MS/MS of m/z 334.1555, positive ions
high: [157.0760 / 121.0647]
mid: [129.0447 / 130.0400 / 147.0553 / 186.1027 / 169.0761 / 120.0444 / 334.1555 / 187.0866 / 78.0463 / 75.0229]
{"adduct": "[M+H]+", "formula": "C20H19N3O2", "smiles": "COc1ccc(CC(=O)N2CC(c3cnc4ccccc4n3)C2)cc1", "instrument": "Orbitrap ID-X, MSn scans merged into one pseudo-MS2", "collision_energy": "NCE 20/30/40/60 merged"}
